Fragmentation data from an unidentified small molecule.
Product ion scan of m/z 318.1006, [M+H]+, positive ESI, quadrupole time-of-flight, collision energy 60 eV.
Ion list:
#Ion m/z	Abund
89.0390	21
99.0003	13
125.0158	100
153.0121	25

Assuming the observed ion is [M+H]+, M is 318.1006 - 1.0073 = 317.0933 Da.
Mass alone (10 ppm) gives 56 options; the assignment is C16H16ClN3O2, error +0.7 ppm, RDBE 10.
Assigned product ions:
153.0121 C8H6ClO+, loss of C8H11N3O
125.0158 C7H6Cl+, loss of C9H11N3O2; chlorobenzyl
89.0390 C7H5+, loss of C9H12ClN3O2
The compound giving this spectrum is 3-chloro-N-[(2-cyclopropyl-6-oxo-1,6-dihydropyrimidin-4-yl)methyl]-4-methylbenzamide, C16H16ClN3O2, SMILES Cc1ccc(C(=O)NCc2cc(=O)[nH]c(C3CC3)n2)cc1Cl.
